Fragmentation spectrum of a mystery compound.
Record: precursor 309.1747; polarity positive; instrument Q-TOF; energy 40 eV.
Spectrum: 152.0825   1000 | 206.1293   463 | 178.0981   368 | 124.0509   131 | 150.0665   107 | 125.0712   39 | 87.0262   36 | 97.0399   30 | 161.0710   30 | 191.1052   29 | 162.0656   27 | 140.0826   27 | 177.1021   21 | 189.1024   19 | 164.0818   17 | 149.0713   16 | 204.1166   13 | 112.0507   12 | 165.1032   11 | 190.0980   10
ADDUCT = [M+H]+
NEUTRAL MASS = 308.1671
PRECURSOR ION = C15H25N4OS+
FORMULA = C15H24N4OS
RDBE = 6
GROUPS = secondary amine, thioether, piperidine
NAME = 1-ethyl-3-{4-[(thiolan-3-yl)amino]piperidin-1-yl}-1,2-dihydropyrazin-2-one
SMILES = CCn1ccnc(N2CCC(NC3CCSC3)CC2)c1=O
